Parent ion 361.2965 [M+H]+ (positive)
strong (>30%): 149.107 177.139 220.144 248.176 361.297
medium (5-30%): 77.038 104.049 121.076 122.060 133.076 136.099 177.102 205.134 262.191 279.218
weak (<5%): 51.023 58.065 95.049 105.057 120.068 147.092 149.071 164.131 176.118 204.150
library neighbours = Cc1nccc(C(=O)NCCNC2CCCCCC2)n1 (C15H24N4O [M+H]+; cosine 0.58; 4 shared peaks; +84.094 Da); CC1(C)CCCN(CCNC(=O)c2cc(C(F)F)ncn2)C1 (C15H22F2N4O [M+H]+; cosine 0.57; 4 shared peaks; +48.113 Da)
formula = C21H36N4O
fragments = 248.176 C14H22N3O+, 220.144 C12H18N3O+, 177.139 C11H17N2+, 149.107 C9H13N2+, 121.076 C7H9N2+
rdbe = 6
smiles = C(C)N(CC)c1cc(CCC(=O)NCCN(C)C2CCCCC2)ccn1
name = N-{2-[cyclohexyl(methyl)amino]ethyl}-3-[2-(diethylamino)pyridin-4-yl]propanamide
instrument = Orbitrap ID-X, MSn scans merged into one pseudo-MS2
collision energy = NCE 20/40/45/60 merged
